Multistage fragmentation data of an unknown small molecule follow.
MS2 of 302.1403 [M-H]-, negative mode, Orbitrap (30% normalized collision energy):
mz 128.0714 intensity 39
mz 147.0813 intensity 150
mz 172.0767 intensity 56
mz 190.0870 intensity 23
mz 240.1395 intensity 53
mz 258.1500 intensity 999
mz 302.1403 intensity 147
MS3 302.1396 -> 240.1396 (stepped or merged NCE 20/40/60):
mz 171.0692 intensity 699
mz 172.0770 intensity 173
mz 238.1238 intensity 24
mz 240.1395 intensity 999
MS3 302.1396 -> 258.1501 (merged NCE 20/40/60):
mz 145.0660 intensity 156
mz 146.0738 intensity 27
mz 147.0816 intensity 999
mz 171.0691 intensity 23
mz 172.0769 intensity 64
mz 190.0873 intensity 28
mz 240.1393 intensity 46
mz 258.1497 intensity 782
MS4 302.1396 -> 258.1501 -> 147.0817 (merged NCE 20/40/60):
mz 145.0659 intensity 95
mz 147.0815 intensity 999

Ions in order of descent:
C17H20NO4- -(CH2O3)-> C16H18NO-
C17H20NO4- -(CO2)-> C16H20NO2- -(C6H9NO)-> C10H11O-
- Provide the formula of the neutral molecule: C17H21NO4
- Structure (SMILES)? Cc1cc2c(cc1C)OC(C(=O)N1CCCC(C(=O)O)C1)C2
